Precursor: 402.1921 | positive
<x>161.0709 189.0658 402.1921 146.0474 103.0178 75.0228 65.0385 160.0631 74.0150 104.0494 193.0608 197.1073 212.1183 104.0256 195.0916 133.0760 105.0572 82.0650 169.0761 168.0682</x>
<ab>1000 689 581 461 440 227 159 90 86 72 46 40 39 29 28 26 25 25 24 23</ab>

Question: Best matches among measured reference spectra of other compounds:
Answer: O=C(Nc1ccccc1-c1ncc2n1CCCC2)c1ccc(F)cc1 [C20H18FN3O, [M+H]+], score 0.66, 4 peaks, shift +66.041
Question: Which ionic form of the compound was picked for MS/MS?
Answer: [M+H]+
Question: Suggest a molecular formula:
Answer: C23H23N5O2
Question: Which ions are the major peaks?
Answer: 212.1183 C13H14N3+, 197.1073 C13H13N2+, 189.0658 C10H9N2O2+, 161.0709 C9H9N2O+, 160.0631 C9H8N2O+, 146.0474 C8H6N2O+, 65.0385 C5H5+
Question: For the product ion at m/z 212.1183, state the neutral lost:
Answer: C10H10N2O2
Question: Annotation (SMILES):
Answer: Cn1c(=O)c2ccc(C(=O)N3CCC(c4ccc5cccnc5n4)CC3)cc2n1C
Question: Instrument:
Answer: Orbitrap ID-X, MSn scans merged into one pseudo-MS2
Question: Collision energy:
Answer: stepped or merged NCE 20/40/45/60
